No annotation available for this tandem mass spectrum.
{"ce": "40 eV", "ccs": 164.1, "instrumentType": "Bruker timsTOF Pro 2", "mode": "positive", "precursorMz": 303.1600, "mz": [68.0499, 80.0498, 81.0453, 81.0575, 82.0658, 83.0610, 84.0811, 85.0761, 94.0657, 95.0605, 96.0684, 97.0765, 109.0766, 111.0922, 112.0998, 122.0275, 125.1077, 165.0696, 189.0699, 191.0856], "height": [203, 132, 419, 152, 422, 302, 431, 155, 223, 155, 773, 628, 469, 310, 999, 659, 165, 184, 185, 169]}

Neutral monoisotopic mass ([M+H]+): 303.1600 - 1.0073 = 302.1527 Da
We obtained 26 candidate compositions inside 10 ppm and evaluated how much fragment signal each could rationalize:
C9H16F2N10 -0.1 ppm, 100%
C11H22N6O2S +0.8 ppm, 100%
C12H23N4O3P +6.4 ppm, 97%
Fragments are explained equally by C11H22N6O2S and C9H16F2N10; identified formula C11H22N6O2S (+0.8 ppm, RDBE 4).
My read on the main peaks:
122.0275 C3H8NO2S+, loss of C8H15N5
112.0998 C6H12N2+, loss of C5H11N4O2S
109.0766 C6H9N2+, loss of C5H14N4O2S
97.0765 C5H9N2+, loss of C6H14N4O2S
96.0684 C5H8N2+, loss of C6H15N4O2S
Parts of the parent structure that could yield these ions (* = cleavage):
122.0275 *CCNS(C)(=O)=O
112.0998 *C1CN(*)CC1N(C)C
109.0766 *C1CN(*)CC1N(C)C
Identified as CN(C)C1CN(CCNS(C)(=O)=O)CC1n1ccnn1 (molecular formula C11H22N6O2S).
